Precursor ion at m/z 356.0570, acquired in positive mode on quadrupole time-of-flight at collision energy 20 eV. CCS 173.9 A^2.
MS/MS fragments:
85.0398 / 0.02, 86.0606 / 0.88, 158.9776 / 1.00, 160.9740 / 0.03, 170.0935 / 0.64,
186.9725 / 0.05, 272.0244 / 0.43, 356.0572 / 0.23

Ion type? [M+H]+. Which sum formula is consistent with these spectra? C15H15Cl2N3O3. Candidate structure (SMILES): Cc1noc(C2COCCN2C(=O)Cc2c(Cl)cccc2Cl)n1.
